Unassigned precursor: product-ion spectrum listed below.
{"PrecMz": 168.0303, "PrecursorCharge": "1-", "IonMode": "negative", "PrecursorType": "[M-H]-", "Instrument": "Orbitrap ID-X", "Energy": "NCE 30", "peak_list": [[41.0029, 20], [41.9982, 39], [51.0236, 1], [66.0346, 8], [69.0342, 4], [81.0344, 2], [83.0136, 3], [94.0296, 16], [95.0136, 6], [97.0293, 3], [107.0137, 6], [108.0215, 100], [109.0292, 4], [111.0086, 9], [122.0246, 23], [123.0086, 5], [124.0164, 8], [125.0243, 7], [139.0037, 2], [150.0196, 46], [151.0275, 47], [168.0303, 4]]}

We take [M-H]-, so the intact neutral weighs 168.0303 + 1.0073 = 169.0376 Da.
Within 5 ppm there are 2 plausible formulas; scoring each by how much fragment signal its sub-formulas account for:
C7H7NO4 +0.4 ppm, 100%
C5H9F2NOS +1.7 ppm, 55%
A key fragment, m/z 108.0215, matches C6H4O2- derived from C7H7NO4 and has no counterpart in C5H9F2NOS.
The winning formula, C7H7NO4, shows a +0.4 ppm deviation and RDBE 5.
Observed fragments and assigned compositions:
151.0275 C7H5NO3-, loss of HO
150.0196 C7H4NO3-, loss of water (H2O)
122.0246 C6H4NO2-, loss of CH2O2
109.0292 C6H5O2-, loss of CHNO2
108.0215 C6H4O2-, loss of CH2NO2
107.0137 C6H3O2-, loss of CH3NO2
41.9982 CNO-, loss of C6H6O3; cyanate
Each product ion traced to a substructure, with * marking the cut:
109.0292 *c1ccc(O)c(O)c1
108.0215 *c1ccc(O)c(O)c1
107.0137 *c1ccc(O)c(O)c1
The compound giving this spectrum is Didox, C7H7NO4, SMILES O=C(NO)c1ccc(O)c(O)c1.
